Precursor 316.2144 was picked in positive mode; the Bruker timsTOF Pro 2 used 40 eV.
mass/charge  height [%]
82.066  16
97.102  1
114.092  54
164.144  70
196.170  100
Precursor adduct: [M+H]+. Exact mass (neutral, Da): 315.2059. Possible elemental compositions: C16H30ClN3O (-2.0 ppm), C17H25N5O (+3.8 ppm), C14H29N5OS (-6.8 ppm), C12H25F4N5 (+8.0 ppm); 10 CHNOPSFCl formulas within 10 ppm. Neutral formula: C17H25N5O. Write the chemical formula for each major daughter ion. 196.170 C12H22NO+; 164.144 C11H18N+; 114.092 C6H12NO+; 82.066 C5H8N+. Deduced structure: C1(OC)CC(c2nnc3cnccn23)N(CCC2CCCC2)C1.
